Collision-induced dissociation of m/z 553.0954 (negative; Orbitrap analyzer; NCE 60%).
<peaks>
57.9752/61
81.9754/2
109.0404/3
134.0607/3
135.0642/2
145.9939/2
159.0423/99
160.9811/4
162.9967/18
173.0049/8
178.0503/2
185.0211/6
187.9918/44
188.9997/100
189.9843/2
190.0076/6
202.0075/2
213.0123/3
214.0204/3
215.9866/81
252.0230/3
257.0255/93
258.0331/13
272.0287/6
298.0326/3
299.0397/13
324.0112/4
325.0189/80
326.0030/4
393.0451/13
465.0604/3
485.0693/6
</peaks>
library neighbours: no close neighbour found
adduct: [M-H]-
candidate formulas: C27H18F4N4O3S (-1.6 ppm), C20H24ClN8O5PS (+1.9 ppm), C16H27Cl2F6N4O4P (-4.4 ppm); 398 CHNOPSFCl formulas within 5 ppm
formula: C27H18F4N4O3S
smiles: N#Cc1c(Oc2ccc(F)c(NC(=O)Cc3cccc(C(F)(F)F)c3)c2)ccc2nc(NC(=O)C3CC3)sc12
